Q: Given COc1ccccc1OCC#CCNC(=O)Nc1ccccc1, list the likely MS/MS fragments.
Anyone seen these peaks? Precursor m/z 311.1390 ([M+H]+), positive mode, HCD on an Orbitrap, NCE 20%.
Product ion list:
          MZ       height        label
    187.0863          100   C11H11N2O+
     68.0491           37       C4H6N+
     94.0647           13       C6H8N+
    175.0752           10    C11H11O2+
    192.1017            5   C11H14NO2+
    188.0941            5   C11H12N2O+
    160.0516            4     C10H8O2+
    143.0488            4      C10H7O+
